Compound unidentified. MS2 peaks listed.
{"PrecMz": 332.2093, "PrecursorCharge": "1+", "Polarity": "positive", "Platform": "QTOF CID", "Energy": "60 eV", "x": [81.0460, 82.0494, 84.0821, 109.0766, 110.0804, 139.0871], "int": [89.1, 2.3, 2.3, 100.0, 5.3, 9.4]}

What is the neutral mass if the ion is [M+H]+? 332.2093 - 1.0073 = 331.2020 Da.
16 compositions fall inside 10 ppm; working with C17H25N5O2 (+3.6 ppm; RDBE 8).
Observed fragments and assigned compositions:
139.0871 C7H11N2O+, loss of C10H15N3O
109.0766 C6H9N2+, loss of C11H17N3O2
81.0460 C4H5N2+, loss of C13H21N3O2
Suggested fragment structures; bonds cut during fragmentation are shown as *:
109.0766 *Cc1ccnn1CC
Final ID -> CCn1nccc1CN1CCCCC1c1nnc(C2CCCO2)o1 | C17H25N5O2
